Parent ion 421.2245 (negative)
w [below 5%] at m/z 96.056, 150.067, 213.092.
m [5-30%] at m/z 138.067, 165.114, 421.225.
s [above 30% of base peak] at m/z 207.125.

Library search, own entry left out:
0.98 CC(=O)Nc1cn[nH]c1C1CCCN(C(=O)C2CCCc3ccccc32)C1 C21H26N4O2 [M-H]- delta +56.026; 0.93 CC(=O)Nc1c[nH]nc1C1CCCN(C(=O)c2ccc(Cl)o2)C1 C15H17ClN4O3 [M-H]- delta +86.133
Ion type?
[M-H]-
State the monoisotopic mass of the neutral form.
422.2318
Empirical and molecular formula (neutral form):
C24H30N4O3
Main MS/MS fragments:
207.125 C10H15N4O-, 165.114 C8H13N4-, 138.067 C6H8N3O-
Which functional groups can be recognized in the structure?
amide, benzene ring, piperidine, furan, pyrazole
SMILES:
c1n[nH]c(C2CCCN(C(=O)Cc3coc4cc(C)c(C(C)C)cc34)C2)c1NC(C)=O
Which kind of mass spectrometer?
Orbitrap ID-X
Which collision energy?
stepped or merged NCE 20/30/60
